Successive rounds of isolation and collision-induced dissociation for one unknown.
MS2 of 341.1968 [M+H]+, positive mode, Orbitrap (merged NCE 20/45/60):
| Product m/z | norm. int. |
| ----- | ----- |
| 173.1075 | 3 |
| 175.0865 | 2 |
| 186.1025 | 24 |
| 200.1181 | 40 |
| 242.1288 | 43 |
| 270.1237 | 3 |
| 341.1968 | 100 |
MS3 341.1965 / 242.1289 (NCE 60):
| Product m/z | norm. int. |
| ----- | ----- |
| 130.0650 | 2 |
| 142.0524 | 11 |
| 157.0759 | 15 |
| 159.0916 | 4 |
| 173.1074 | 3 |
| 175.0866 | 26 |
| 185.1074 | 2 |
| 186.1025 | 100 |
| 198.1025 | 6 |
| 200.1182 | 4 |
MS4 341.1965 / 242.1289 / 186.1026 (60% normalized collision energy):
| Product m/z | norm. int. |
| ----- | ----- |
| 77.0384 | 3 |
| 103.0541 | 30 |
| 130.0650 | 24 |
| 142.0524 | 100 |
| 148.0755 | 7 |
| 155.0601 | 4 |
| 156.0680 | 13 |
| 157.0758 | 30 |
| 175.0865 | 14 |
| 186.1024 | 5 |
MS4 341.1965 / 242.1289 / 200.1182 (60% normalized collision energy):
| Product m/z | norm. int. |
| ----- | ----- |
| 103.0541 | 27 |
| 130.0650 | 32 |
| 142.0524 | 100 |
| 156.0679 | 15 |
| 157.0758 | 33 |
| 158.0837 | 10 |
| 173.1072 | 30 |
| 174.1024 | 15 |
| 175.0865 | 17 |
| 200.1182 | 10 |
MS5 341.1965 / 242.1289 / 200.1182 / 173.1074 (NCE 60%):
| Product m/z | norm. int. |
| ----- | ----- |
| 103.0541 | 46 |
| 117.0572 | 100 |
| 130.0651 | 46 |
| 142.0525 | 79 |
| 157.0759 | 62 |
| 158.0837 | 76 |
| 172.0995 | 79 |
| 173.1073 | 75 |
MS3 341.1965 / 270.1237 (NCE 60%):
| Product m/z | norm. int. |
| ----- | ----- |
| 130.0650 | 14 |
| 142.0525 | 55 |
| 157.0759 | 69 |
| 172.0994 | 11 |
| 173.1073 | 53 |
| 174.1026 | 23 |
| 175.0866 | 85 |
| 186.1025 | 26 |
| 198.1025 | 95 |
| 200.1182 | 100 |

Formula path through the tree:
C19H25N4O2+, minus C5H9NO gives C14H16N3O+, minus C3H4O gives C11H12N3+
C19H25N4O2+, minus C5H9NO gives C14H16N3O+, minus C2H2O gives C12H14N3+, minus CHN gives C11H13N2+
C19H25N4O2+, minus C4H9N gives C15H16N3O2+
FORMULA: C19H24N4O2
SMILES: c12nc(C)cc(C)c1ccc(N1CCOC(C(=O)N3CCCC3)C1)n2
